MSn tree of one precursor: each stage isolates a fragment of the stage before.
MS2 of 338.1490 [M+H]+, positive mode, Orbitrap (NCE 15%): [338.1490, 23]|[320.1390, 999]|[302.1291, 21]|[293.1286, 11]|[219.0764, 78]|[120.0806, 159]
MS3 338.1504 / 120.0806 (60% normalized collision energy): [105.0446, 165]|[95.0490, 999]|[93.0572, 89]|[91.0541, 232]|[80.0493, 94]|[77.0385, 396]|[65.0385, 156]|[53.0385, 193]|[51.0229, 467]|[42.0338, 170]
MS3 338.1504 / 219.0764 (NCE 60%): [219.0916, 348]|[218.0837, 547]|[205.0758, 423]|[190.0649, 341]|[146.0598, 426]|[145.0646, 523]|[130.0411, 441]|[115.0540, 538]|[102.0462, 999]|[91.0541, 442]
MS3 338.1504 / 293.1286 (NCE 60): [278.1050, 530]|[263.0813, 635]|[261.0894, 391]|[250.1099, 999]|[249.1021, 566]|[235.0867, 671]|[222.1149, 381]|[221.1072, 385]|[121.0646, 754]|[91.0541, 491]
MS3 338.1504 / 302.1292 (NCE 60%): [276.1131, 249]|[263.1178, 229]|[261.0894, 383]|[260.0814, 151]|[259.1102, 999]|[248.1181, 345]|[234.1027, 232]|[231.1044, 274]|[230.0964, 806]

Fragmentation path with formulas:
C19H20N3O3+, minus C11H10N2O3 gives C8H10N+
C19H20N3O3+, minus CH3NO gives C18H17N2O2+
C19H20N3O3+, minus H4O2 gives C19H16N3O+
formula	C19H19N3O3
smiles	COc1cccc(-c2cc(C(=O)Nc3cc(CO)ccc3C)[nH]n2)c1
